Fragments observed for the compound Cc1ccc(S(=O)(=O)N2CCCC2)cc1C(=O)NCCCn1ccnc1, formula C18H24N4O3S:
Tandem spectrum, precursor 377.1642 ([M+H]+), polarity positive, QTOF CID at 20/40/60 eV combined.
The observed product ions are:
high, > 30 %: m/z 252.0699 309.1276 377.1647
mid, 5–30 %: m/z 91.0548 119.0501 135.0449 175.1003 183.0121 190.0873
low, ≤ 5 %: m/z 107.0497 118.0420 134.0371 146.0610 160.1132 174.0922
CCS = 184.6
